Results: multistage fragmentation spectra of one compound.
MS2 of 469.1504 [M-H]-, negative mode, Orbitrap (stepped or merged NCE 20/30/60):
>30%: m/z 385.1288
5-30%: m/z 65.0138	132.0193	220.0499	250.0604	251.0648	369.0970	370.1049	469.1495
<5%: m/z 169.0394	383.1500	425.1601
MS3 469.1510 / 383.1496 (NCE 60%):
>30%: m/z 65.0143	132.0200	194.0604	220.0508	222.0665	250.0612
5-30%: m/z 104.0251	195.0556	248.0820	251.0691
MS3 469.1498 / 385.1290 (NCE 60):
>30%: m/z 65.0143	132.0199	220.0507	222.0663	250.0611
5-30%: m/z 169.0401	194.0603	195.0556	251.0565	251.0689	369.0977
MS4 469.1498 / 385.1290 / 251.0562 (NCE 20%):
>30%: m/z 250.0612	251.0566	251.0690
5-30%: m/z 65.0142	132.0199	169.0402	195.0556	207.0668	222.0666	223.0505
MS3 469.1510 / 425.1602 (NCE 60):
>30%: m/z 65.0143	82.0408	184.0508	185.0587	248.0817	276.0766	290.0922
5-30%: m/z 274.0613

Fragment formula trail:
C26H21N4O5-, minus C3H2O3 gives C23H19N4O2-
C26H21N4O5-, minus CO2 gives C25H21N4O3-
- Which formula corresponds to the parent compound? C26H22N4O5
- Assigned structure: COc1ccc(C2CC(c3c(O)cc(C)oc3=O)=Nc3c(C(=O)Nc4ccccc4)cnn32)cc1
